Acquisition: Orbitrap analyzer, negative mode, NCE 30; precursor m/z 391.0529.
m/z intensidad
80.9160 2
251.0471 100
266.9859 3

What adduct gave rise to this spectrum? [M-H]-. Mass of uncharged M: 392.0598. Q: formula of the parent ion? C18H16ClN2O4S-. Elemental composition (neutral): C18H17ClN2O4S. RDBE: 11. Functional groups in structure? amide, benzene ring, thiazole, aryl chloride. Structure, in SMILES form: c1(CCCC)cc(=O)oc2cc(OCC(=O)Nc3nccs3)c(Cl)cc12. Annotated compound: 2-[(4-butyl-6-chloro-2-oxo-2H-chromen-7-yl)oxy]-N-(1,3-thiazol-2-yl)acetamide.
